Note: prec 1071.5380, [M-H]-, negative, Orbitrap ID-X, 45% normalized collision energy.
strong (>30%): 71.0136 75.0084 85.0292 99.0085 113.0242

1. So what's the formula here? C53H84O22
2. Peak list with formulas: 113.0242 C5H5O3-, 99.0085 C4H3O3-, 85.0292 C4H5O2-, 75.0084 C2H3O3-, 71.0136 C3H3O2-
3. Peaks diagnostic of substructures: 113.0242 = hexuronic-acid or hexose ring fragment
4. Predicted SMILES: CC1OC(OC2C(O)COC(OC3C(OC4CCC5(C)C(CCC6(C)C5CC=C5C7CC(C)(C)CCC7(C(=O)OC7OC(CO)C(O)C(O)C7O)CCC56C)C4(C)C)OC(C(=O)O)C(O)C3O)C2O)C(O)C(O)C1O
